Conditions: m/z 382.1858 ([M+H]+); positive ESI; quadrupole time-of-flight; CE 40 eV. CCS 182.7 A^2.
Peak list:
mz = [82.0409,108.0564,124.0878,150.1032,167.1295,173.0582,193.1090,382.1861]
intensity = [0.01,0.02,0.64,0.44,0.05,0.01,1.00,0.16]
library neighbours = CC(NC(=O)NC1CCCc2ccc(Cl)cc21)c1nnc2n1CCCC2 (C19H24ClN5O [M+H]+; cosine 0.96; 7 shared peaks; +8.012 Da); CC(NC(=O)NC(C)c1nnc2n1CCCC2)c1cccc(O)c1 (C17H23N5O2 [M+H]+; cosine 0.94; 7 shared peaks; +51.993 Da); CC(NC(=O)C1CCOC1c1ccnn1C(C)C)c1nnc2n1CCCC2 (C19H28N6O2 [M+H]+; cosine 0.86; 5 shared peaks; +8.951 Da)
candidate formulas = C18H22F3N5O (+2.3 ppm), C20H31NO2S2 (-2.9 ppm), C12H27F4N5O2S (-9.5 ppm); 61 CHNOPSFCl formulas within 10 ppm
formula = C18H22F3N5O
precursor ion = C18H23F3N5O+
rdbe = 9
name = 3-(1-{5H,6H,7H,8H-[1,2,4]triazolo[4,3-a]pyridin-3-yl}ethyl)-1-{[2-(2,2,2-trifluoroethyl)phenyl]methyl}urea
smiles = CC(NC(=O)NCc1ccccc1CC(F)(F)F)c1nnc2n1CCCC2
